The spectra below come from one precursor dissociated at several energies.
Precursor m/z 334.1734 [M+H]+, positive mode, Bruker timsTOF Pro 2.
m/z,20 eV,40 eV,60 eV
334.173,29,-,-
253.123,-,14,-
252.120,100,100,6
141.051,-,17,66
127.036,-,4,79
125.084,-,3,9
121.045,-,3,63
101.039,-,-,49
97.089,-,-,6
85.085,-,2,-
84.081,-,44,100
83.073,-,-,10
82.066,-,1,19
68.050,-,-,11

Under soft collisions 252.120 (C14H16F2NO+) leads; under hard collisions 84.081 (C5H10N+) leads.
Question: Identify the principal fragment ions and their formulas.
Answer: 252.120 C14H16F2NO+; 141.051 C8H7F2+; 127.036 C7H5F2+; 121.045 C8H6F+; 84.081 C5H10N+; 82.066 C5H8N+; 68.050 C4H6N+
Question: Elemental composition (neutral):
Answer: C18H21F2N3O
Question: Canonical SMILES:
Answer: Cc1nccn1CC1CCCN1C(=O)CCc1cc(F)ccc1F
